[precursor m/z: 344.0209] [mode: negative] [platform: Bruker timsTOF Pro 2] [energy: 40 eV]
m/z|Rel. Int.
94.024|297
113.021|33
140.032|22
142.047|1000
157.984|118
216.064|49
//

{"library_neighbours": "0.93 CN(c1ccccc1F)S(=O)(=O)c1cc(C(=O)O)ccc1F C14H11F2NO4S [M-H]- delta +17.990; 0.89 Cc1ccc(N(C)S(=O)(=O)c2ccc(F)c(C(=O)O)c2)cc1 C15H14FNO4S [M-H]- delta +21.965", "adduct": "[M-H]-", "formula": "C14H10F3NO4S", "fragments": "157.984 C6H3FO2S-; 142.047 C7H6F2N-; 113.021 C6H3F2-", "groups": "carboxylic acid, aniline nitrogen, sulfonamide, benzene ring, aryl fluoride", "smiles": "CN(c1ccc(F)c(F)c1)S(=O)(=O)c1cc(C(=O)O)ccc1F"}
